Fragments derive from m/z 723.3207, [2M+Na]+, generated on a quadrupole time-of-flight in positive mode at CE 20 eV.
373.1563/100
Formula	C18H26N2O3S
